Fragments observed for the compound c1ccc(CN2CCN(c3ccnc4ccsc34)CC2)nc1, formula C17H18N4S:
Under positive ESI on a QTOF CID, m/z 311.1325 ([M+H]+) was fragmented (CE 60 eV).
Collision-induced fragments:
92.050  24 "C6H6N+"; 93.058  8 "C6H7N+"; 106.065  6 "C7H8N+"; 117.058  10 "C8H7N+"; 118.066  9 "C8H8N+"; 122.006  3; 123.014  3; 134.007  17 "C7H4NS+"; 135.014  44 "C7H5NS+"; 136.023  31 "C7H6NS+"; 148.022  5 "C8H6NS+"; 149.030  52; 150.035  36; 151.033  10 "C7H7N2S+"; 163.033  100 "C8H7N2S+"; 165.029  5; 175.033  4 "C9H7N2S+"; 177.049  40 "C9H9N2S+"; 179.045  3
Ion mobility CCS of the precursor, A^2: 174.2
